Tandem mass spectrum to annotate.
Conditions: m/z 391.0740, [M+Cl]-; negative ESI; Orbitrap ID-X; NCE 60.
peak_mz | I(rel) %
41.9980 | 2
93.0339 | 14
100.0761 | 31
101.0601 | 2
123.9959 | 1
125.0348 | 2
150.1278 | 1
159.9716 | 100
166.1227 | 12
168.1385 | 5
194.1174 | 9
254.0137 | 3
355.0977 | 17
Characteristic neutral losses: ClH (hydrogen chloride) to 355.0977
Assigned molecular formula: C17H22Cl2N2O2
Structure, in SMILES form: N(C(=O)C1CCN(C(=O)C(C)(C)C)CC1)c1ccc(Cl)c(Cl)c1
